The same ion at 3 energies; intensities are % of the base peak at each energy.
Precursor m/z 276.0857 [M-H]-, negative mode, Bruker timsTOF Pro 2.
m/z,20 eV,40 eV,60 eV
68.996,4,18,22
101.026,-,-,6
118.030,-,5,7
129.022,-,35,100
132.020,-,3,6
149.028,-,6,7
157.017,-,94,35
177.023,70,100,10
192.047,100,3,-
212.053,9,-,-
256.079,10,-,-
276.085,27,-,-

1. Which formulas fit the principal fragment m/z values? 256.079 C12H12F2NO3-, 192.047 C10H7FNO2-, 68.996 CF3-
2. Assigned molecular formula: C12H14F3NO3
3. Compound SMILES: N(C(=O)C(C)O)C(c1ccc(OC)cc1)C(F)(F)F
